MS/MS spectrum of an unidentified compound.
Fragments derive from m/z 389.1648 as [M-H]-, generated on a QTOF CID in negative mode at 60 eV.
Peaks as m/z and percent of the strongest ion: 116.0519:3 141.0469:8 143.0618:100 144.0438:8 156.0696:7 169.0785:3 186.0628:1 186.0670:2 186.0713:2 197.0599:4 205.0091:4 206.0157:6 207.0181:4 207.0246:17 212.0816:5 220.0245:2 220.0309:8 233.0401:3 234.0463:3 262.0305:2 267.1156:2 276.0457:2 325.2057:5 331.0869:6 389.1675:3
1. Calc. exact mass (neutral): 390.1726
2. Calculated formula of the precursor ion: C19H25N4O3S-
3. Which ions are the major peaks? 331.0869 C15H15N4O3S-, 234.0463 C11H10N2O2S-, 220.0309 C10H8N2O2S-, 206.0157 C9H6N2O2S-, 205.0091 C9H5N2O2S-, 143.0618 C9H7N2-, 141.0469 C9H5N2-
4. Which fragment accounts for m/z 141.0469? C9H5N2-
5. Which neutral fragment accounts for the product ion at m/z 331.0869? C4H10
6. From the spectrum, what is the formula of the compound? C19H26N4O3S
7. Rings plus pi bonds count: 9
8. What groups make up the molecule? amide; tertiary amine; sulfonamide; benzene ring; pyridine; piperidine
9. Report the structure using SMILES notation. CC(C)(C)N1CCC(NC(=O)c2nccc3c(S(N)(=O)=O)cccc23)CC1
